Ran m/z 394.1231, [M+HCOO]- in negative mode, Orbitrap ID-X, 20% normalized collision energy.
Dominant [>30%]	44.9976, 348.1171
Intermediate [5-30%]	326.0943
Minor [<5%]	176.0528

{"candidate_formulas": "C20H19N3OS (0.0 ppm), C19H21ClFNO2 (+1.2 ppm), C15H14F3N7 (-4.0 ppm); 38 CHNOPSFCl formulas within 5 ppm", "formula": "C20H19N3OS", "fragments": "348.1171 C20H18N3OS-", "smiles": "Cn1ccc2cc(NC(=O)CC(c3ccsc3)n3cccc3)ccc21", "name": "N-(1-methyl-1H-indol-5-yl)-3-(1H-pyrrol-1-yl)-3-(thiophen-3-yl)propanamide"}
